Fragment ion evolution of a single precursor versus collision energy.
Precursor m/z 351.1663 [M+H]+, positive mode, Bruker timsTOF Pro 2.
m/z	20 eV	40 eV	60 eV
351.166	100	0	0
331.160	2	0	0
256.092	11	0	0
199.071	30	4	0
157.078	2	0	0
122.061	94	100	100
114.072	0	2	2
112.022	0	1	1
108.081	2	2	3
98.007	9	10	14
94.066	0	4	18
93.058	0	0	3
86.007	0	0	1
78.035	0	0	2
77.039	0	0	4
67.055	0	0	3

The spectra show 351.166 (C17H24FN4OS+) as the strongest signal at low energy, with 122.061 (C7H8NO+) taking its place at high energy.
{"fragments": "256.092 C11H15FN3OS+; 199.071 C9H12FN2S+; 122.061 C7H8NO+", "formula": "C17H23FN4OS", "smiles": "Cc1ccc(C(=O)N(C)CC2CC(F)CN2Cc2nccs2)n1C"}
